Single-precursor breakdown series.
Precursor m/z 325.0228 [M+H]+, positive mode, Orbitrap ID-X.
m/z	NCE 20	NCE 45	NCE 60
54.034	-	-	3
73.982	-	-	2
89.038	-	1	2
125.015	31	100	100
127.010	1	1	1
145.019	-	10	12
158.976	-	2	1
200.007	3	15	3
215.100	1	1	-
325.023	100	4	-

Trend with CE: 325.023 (C14H14ClN2OS2+) dominant early, 125.015 (C7H6Cl+) dominant late.
Question: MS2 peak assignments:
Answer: 200.007 C7H8N2OS2+; 125.015 C7H6Cl+
Question: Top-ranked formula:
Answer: C14H13ClN2OS2
Question: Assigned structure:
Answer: Cn1c(SCc2ccccc2Cl)nc2c(c1=O)SCC2
